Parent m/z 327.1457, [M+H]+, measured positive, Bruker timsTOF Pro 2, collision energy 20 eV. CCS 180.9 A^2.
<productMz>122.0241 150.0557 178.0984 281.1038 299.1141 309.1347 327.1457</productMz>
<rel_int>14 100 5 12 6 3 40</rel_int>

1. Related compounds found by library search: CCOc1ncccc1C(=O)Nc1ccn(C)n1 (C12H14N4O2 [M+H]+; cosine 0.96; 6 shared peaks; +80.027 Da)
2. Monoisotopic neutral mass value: 326.1379
3. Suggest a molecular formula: C17H18N4O3
4. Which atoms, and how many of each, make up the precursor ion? C17H19N4O3+
5. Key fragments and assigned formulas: 299.1141 C15H15N4O3+; 281.1038 C15H13N4O2+; 178.0984 C9H12N3O+; 150.0557 C8H8NO2+; 122.0241 C6H4NO2+
6. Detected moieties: amide; benzene ring; pyridine; imidazole
7. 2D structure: CCOc1ncccc1C(=O)Nc1ccc2c(c1)n(C)c(=O)n2C
